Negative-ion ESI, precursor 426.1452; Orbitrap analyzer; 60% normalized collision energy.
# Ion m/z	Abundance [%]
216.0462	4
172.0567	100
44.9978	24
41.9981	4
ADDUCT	[M+HCOO]-
FORMULA	C19H19F4N3O
FRAGMENTS	172.0567 C11H7FN-; 41.9981 CNO-
GROUPS	amide; tertiary amine; benzene ring; pyridine; piperidine; trifluoromethyl; aryl fluoride
SMILES	O=C(NC1CCN(CC(F)(F)F)CC1)c1ccc(-c2cccc(F)c2)nc1
